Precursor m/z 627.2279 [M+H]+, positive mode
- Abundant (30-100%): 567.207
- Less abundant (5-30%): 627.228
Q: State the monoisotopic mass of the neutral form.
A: 626.2188
Q: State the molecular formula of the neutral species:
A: C31H32F2N4O8
Q: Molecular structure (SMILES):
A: C1(=O)OC(CNC(C)=O)CN1c1ccc(OCC2(O)CCN(c3cc4c(cc3F)c(=O)c(C(=O)O)cn4C3CC3)CC2)c(F)c1
Q: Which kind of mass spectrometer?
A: Orbitrap ID-X
Q: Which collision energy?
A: NCE 30
